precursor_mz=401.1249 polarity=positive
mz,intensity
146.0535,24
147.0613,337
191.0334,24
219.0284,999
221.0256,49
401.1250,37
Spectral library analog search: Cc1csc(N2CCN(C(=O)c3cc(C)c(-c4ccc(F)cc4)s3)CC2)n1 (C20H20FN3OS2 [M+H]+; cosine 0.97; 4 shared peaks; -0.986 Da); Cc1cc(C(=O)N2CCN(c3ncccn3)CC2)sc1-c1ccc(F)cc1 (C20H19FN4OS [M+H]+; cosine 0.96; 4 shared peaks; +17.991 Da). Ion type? [M+H]+. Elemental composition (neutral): C20H18F2N4OS. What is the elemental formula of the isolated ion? C20H19F2N4OS+. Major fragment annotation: 219.0284 C12H8FOS+. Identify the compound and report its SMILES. Cc1cc(C(=O)N2CCN(c3ncc(F)cn3)CC2)sc1-c1ccc(F)cc1. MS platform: Bruker timsTOF Pro 2. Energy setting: stepped 20/40/60 eV. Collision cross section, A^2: 198.5.
